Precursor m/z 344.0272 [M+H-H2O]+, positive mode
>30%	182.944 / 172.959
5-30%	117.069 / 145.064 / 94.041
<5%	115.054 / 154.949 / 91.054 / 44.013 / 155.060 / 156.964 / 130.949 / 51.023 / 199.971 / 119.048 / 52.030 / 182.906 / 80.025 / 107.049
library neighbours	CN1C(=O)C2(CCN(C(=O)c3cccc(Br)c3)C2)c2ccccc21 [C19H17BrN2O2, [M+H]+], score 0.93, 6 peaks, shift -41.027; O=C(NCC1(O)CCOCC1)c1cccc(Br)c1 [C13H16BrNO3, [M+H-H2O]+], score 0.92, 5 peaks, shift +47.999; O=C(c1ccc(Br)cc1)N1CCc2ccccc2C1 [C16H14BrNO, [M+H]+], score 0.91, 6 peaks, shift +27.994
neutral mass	361.0314
formula	C17H16BrNO3
smiles	O=C(NCC1(O)CCOc2ccccc21)c1cccc(Br)c1
instrument	Orbitrap ID-X
collision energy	NCE 60
